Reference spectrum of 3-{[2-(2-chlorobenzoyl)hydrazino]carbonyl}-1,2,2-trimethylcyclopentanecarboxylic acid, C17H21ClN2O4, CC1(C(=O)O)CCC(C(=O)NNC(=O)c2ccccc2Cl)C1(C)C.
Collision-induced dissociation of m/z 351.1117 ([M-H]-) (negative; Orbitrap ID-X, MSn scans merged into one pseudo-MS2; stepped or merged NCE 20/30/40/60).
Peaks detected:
169.0160, 100 "C7H6ClN2O-"
57.0090, 40 "CHN2O-"
180.1021, 27 "C10H14NO2-"
351.1093, 25 "C17H20ClN2O4-"
133.0401, 22 "C7H5N2O-"
41.9982, 12 "CNO-"
333.0989, 6 "C17H18ClN2O3-"
105.0341, 4 "C7H5O-"
